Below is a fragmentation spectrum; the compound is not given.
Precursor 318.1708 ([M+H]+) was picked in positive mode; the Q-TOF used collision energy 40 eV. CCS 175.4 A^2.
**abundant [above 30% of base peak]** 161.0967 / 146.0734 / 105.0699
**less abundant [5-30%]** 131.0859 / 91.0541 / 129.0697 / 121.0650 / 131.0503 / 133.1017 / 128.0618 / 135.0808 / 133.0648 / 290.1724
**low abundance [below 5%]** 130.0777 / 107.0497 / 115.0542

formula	C18H23NO4
smiles	COc1cc(C2(C(=O)N3CCCC(C(=O)O)C3)CC2)ccc1C
